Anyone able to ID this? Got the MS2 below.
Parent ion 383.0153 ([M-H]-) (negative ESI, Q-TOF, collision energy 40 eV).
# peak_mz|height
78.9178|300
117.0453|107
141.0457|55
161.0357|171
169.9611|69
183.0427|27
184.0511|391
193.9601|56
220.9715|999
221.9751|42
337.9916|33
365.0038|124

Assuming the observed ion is [M-H]-, M is 383.0153 + 1.0073 = 384.0226 Da.
Elemental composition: C17H13BrN4O2, +1.0 ppm, RDBE 13.
Interpretation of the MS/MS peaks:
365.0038 C17H10BrN4O-, loss of water (H2O)
337.9916 C16H9BrN3O-, loss of formamide (or NH3 + CO) (CH3NO)
220.9715 C9H6BrN2-, loss of C8H6N2O2
184.0511 C10H6N3O-, loss of C7H6BrNO
161.0357 C8H5N2O2-, loss of C9H7BrN2
141.0457 C9H5N2-, loss of C8H7BrN2O2
117.0453 C7H5N2-, loss of C10H7BrN2O2
78.9178 Br-, loss of C17H12N4O2; bromide
Each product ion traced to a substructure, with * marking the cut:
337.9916 *c1ccccc1NC(=O)c1cnn(-c2cccc(Br)c2)c1
220.9715 *c1cnn(-c2cccc(Br)c2)c1
161.0357 *C(=O)Nc1ccccc1C(N)=O
141.0457 *c1cccc(-n2cc(*)cn2)c1
Answer: C17H13BrN4O2, C(=O)(Nc1ccccc1C(N)=O)c1cnn(-c2cccc(Br)c2)c1
